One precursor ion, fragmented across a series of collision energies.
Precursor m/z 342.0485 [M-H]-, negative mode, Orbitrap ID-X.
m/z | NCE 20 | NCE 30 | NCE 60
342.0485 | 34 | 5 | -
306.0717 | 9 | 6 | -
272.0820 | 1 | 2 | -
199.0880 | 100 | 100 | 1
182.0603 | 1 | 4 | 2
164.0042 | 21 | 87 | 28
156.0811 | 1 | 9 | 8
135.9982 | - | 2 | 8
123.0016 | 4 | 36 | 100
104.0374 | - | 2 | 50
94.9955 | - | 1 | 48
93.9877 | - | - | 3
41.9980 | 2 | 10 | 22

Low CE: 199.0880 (C12H11N2O-) most intense. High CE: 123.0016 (C5H3N2S-) most intense.
Fragments	199.0880 C12H11N2O-; 123.0016 C5H3N2S-; 94.9955 C5H3S-; 41.9980 CNO-
Formula	C17H14ClN3OS
Smiles	O=C(CNc1cccc2ccccc12)NN=Cc1ccc(Cl)s1
